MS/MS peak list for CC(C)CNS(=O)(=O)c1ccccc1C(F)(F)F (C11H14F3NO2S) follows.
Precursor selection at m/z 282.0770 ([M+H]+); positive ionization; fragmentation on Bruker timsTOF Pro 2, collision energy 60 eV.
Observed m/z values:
102.034 (1000)
145.027 (418) "C7H4F3+"
75.023 (244) "C6H3+"
95.030 (166)
130.041 (102)
74.016 (82) "C6H2+"
125.021 (76)
76.019 (73)
